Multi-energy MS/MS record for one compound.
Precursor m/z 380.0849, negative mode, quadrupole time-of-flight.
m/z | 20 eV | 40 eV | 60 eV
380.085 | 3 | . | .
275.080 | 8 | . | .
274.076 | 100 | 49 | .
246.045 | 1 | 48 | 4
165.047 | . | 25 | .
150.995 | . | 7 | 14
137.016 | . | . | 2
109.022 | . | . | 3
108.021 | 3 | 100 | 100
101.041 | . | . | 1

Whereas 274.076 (C14H13ClN3O-) is the most intense fragment under gentle conditions, 108.021 (C4H2N3O-) prevails under harsh ones.
Adduct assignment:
[M-H]-
Predicted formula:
C17H20ClN3O3S
Any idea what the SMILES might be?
C(Cn1ccc(NC(=O)C2(c3cccc(Cl)c3)CCC2)n1)S(C)(=O)=O
